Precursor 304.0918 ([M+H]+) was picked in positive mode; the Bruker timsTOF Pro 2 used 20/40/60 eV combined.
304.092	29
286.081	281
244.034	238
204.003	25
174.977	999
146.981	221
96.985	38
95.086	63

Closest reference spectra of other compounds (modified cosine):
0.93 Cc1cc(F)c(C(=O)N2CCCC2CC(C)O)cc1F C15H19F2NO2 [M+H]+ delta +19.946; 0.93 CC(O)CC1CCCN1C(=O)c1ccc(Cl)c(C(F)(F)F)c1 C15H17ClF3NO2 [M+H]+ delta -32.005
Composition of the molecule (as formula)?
C14H16ClF2NO2
Candidate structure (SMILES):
CC(O)CC1CCCN1C(=O)c1cc(F)c(Cl)cc1F
